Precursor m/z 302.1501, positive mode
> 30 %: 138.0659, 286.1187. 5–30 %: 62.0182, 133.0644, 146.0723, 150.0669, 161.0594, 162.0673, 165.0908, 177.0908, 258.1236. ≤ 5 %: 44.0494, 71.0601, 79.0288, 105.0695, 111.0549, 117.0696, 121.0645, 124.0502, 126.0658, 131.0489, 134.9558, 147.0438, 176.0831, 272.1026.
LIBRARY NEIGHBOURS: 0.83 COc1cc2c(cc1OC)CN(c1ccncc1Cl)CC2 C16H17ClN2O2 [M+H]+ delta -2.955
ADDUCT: [M+H]+
NEUTRAL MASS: 301.1426
CANDIDATE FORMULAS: C16H19N3O3 (+0.6 ppm), C12H23F3NO2P (+3.2 ppm), C11H20ClN7O (+3.4 ppm), C10H20N7O2P (+4.0 ppm); 16 CHNOPSFCl formulas within 5 ppm
FORMULA: C16H19N3O3
FRAGMENTS: 286.1187 C15H16N3O3+, 258.1236 C14H16N3O2+, 177.0908 C11H13O2+, 165.0908 C10H13O2+, 161.0594 C10H9O2+, 138.0659 C6H8N3O+, 133.0644 C9H9O+, 79.0288 C4H3N2+
DIAGNOSTIC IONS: 121.0645 = methoxybenzyl
SMILES: COc1cc(N2CCc3cc(OC)c(OC)cc3C2)ncn1
INSTRUMENT: Orbitrap ID-X
COLLISION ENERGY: NCE 60%
